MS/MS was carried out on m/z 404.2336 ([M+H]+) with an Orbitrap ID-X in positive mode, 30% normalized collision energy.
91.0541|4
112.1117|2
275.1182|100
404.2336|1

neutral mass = 403.2260
candidate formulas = C19H34ClF4NO (-0.5 ppm), C25H29N3O2 (+0.9 ppm), C15H30FN9OS (-3.7 ppm); 32 CHNOPSFCl formulas within 5 ppm
formula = C25H29N3O2
precursor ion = C25H30N3O2+
fragments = 275.1182 C18H15N2O+, 91.0541 C7H7+
diagnostic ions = 91.0541 = benzyl/tropylium
smiles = Cc1ccc(-c2nn(Cc3ccccc3)cc2C(=O)N2CCCC(C)(CO)C2)cc1
